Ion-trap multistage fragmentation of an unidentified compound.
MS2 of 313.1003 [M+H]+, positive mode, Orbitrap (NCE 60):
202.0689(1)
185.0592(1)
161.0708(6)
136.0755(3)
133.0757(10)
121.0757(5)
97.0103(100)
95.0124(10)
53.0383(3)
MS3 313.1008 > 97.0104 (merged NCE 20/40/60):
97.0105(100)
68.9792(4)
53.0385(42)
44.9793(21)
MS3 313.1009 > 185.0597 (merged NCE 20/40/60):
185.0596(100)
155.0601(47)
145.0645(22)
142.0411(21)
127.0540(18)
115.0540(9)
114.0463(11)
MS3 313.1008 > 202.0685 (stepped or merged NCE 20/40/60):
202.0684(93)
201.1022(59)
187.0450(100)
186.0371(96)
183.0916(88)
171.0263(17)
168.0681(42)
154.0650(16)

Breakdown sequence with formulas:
C17H17N2O2S+ -(C12H12N2O2)-> C5H5S+
C17H17N2O2S+ -(C5H8N2S)-> C12H9O2+
C17H17N2O2S+ -(C5H5NO2)-> C12H12NS+
{"formula": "C17H16N2O2S", "smiles": "Cc1cc(NCc2cccs2)ccc1NC(=O)c1ccco1", "name": "N-{2-methyl-4-[(2-thienylmethyl)amino]phenyl}-2-furamide"}
